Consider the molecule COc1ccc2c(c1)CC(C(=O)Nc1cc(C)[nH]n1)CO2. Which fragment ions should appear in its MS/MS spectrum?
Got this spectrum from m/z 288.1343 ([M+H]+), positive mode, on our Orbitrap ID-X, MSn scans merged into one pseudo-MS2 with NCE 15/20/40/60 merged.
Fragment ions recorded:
> 30 %: [98.0711 [C4H8N3+]; 288.1343 [C15H18N3O3+]]
5–30 %: [103.0541 [C8H7+]; 105.0697 [C8H9+]; 134.0712 [C7H8N3+]; 135.0804 [C9H11O+]; 163.0754 [C10H11O2+]; 270.1238 [C15H16N3O2+]]
